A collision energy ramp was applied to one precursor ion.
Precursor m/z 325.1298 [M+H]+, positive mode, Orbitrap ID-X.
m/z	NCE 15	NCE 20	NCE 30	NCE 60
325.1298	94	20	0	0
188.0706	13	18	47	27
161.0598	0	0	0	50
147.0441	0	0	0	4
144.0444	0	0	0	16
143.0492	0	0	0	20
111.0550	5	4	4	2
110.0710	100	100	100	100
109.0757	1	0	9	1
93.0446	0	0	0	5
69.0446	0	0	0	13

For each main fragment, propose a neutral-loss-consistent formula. 188.0706 C11H10NO2+, 144.0444 C9H6NO+, 143.0492 C10H7O+, 110.0710 C5H8N3+, 69.0446 C3H5N2+. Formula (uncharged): C17H16N4O3. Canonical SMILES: Cc1ccc2c(c1)C(=O)N(C(C)C(=O)Nc1ccnc(C)n1)C2=O.
